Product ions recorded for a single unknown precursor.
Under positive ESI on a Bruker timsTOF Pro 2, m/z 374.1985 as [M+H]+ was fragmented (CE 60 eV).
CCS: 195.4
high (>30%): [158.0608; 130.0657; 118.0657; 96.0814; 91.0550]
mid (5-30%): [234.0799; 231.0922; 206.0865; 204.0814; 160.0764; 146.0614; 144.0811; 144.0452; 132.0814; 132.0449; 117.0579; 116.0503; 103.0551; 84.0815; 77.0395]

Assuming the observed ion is [M+H]+, M is 374.1985 - 1.0073 = 373.1912 Da.
How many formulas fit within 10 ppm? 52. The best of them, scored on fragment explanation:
C19H24FN5O2 -0.5 ppm, 94%
C20H28N3O2P -1.8 ppm, 94%
C22H23N5O +2.6 ppm, 100%
Of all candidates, C22H23N5O explains the product ions best (+2.6 ppm, RDBE 14).
Taking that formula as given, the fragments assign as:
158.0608 C10H8NO+, loss of C12H16N4
130.0657 C9H8N+, loss of C13H16N4O
118.0657 C8H8N+, loss of C14H16N4O
96.0814 C6H10N+, loss of C16H14N4O
91.0550 C7H7+, loss of C15H17N5O; benzyl/tropylium
Fragments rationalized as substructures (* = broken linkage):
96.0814 *CC1CCCN1C*
91.0550 *c1ccc(C)cc1
Everything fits Cc1ccc(-n2cc(C(=O)N3CC4CCCN4Cc4ccccc43)nn2)cc1, a C22H23N5O molecule.
Isomeric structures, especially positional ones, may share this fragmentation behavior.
